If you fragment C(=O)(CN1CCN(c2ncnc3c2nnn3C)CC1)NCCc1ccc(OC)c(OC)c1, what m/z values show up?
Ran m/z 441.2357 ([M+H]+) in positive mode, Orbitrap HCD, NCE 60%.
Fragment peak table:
W [up to 5%]: 120.055 [C6H6N3+] 189.088 [C8H9N6+]
M [5 to 30%]: 56.049 [C3H6N+] 80.049 [C5H6N+] 107.060 [C6H7N2+] 122.071 [C6H8N3+] 134.071 [C7H8N3+] 148.087 [C8H10N3+] 150.067 151.073 [C5H7N6+] 160.074 165.091 [C10H13O2+] 175.098 202.087 232.131 [C10H14N7+]
S [over 30%]: 82.065 [C5H8N+] 134.058 149.082 177.088 [C7H9N6+] 203.104 [C9H11N6+]
